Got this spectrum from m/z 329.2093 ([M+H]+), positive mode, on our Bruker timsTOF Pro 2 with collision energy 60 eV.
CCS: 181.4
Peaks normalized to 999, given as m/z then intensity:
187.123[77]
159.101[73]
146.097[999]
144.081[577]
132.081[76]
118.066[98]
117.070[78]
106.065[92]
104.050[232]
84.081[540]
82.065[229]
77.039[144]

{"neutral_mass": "328.2012", "precursor_ion": "C17H25N6O+", "fragments": "146.097 C10H12N+; 144.081 C10H10N+; 84.081 C5H10N+", "formula": "C17H24N6O", "smiles": "CCCn1nnnc1CN(C)C1CCCN(c2ccccc2)C1=O"}
